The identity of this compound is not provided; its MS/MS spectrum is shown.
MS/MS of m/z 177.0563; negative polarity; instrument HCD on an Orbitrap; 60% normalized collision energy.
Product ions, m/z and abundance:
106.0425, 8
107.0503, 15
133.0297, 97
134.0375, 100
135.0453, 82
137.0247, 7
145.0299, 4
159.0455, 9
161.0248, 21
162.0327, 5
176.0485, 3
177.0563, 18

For [M-H]- the neutral molecule weighs 177.0563 + 1.0073 = 178.0636.
Q: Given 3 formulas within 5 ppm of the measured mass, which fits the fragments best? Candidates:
C7H11FO4 -3.1 ppm, 0%
C10H10O3 +3.3 ppm, 100%
C8H12F2S +4.5 ppm, 10%
C10H10O3 accounts for m/z 134.0375 as C8H6O2-, something the runner-up C8H12F2S cannot do.
Assigned: C10H10O3; ppm error +3.3; rings + double bonds 6.
Peak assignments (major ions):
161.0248 C9H5O3-, loss of CH4
135.0453 C8H7O2-, loss of C2H2O
134.0375 C8H6O2-, loss of C2H3O
133.0297 C8H5O2-, loss of C2H4O
107.0503 C7H7O-, loss of C3H2O2
Bond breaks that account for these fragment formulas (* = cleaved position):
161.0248 *C(=O)C=Cc1ccc(O)c(O)c1
135.0453 *C=Cc1ccc(O)c(O)c1
134.0375 *C=Cc1ccc(O)c(O)c1
133.0297 *C=Cc1ccc(O)c(O)c1
Any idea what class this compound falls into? Phenylpropanoids and polyketides / Cinnamic acids and derivatives
What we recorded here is Osmundacetone, with formula C10H10O3 and SMILES CC(=O)C=Cc1ccc(O)c(O)c1.
